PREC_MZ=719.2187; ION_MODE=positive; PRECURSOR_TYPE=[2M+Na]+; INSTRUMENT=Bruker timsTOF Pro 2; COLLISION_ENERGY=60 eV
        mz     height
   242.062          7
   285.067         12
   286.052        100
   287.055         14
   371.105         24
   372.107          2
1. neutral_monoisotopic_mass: 348.1144
2. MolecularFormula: C17H20N2O4S
3. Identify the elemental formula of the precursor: C34H40N4NaO8S2+
